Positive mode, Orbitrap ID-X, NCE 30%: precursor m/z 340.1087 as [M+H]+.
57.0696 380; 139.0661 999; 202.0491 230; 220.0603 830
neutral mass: 339.1019
formula: C18H14FN3O3
groups: amide; benzene ring; pyridine; aryl fluoride
smiles: c1(F)cccc(C=NNC(=O)c2c(O)c3ccccc3n(C)c2=O)c1
